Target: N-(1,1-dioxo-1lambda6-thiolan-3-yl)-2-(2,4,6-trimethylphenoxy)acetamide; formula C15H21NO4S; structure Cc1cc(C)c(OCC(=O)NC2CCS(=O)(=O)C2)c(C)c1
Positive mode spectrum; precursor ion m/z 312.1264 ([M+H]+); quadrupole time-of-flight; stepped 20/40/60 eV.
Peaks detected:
91.0542,38 (C7H7+)
119.0860,100 (C9H11+)
121.0651,32 (C8H9O+)
135.0811,14 (C9H11O+)
136.0887,46 (C9H12O+)
148.0432,63 (C5H10NO2S+)
149.0967,98 (C10H13O+)
312.1265,19 (C15H22NO4S+)
